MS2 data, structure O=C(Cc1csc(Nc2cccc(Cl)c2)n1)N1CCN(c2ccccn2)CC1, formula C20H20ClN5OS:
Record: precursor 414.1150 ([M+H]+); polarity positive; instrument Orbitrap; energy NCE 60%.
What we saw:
strong (>30%): 223.0091 [C10H8ClN2S+] 121.0759 [C7H9N2+] 251.0039 [C11H8ClN2OS+] 188.0401 [C10H8N2S+]
medium (5-30%): 114.0007 98.9898 164.1181 [C9H14N3+] 70.9949 86.0057 [C3H4NS+]
weak (<5%): 147.0915 [C9H11N2+] 82.0286 [C4H4NO+] 55.0178 [C3H3O+] 187.0324 [C10H7N2S+] 95.0602 [C5H7N2+] 179.0369 70.0650 [C4H8N+]
